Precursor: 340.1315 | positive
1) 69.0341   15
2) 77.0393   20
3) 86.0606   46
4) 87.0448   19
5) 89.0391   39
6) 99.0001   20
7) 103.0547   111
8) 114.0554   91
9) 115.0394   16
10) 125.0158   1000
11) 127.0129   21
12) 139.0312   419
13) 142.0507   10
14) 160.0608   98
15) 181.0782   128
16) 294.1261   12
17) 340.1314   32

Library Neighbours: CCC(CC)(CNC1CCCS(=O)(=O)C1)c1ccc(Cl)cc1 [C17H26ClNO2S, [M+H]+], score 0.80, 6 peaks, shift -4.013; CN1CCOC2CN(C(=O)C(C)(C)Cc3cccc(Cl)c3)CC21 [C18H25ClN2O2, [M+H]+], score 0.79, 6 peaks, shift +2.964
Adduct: [M+H]+
Candidate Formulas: C12H19F2N3O6 (+0.1 ppm), C16H22FN3S2 (+0.9 ppm), C17H22ClNO4 (+1.4 ppm), C9H19FN7O4P (+6.5 ppm); 59 CHNOPSFCl formulas within 10 ppm
Formula: C17H22ClNO4
Fragments: 181.0782 C11H14Cl+; 160.0608 C6H10NO4+; 125.0158 C7H6Cl+
Groups: carboxylic acid, amide, benzene ring, aryl chloride
Name: rac-(2R,5S)-5-{[1-(4-chlorophenyl)-2-methylbutyl]carbamoyl}oxolane-2-carboxylic acid
Smiles: CCC(C)C(NC(=O)C1CCC(C(=O)O)O1)c1ccc(Cl)cc1
Instrument: Bruker timsTOF Pro 2
Collision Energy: 20/40/60 eV combined
Ccs: 183.5
